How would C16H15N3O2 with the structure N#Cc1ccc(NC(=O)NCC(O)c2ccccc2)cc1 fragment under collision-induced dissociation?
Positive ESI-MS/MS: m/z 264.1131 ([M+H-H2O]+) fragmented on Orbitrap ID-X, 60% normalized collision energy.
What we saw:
42.0337 | 0.02
77.0383 | 0.02
91.0539 | 0.12
93.0696 | 0.16
95.0488 | 0.15
103.0539 | 1.00
105.0444 | 0.02
117.0444 | 0.04
118.0648 | 0.02
120.0805 | 0.66
